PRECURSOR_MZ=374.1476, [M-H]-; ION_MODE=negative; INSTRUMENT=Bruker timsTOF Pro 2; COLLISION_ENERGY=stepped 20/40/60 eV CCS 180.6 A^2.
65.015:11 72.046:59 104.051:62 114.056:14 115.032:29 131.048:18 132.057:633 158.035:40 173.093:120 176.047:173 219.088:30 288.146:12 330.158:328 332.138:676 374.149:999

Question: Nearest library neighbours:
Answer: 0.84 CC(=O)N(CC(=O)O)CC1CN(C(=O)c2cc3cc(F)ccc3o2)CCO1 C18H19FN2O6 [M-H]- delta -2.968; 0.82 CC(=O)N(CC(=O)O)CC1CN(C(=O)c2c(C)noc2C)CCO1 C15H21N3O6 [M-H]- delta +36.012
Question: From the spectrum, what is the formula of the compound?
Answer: C17H21N5O5
Question: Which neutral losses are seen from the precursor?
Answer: C2H2O (ketene) to 332.138, CO2 (carbon dioxide) to 330.158
Question: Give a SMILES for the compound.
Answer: CC(=O)N(CC(=O)O)CC1CN(C(=O)c2cnn3ccc(C)nc23)CCO1
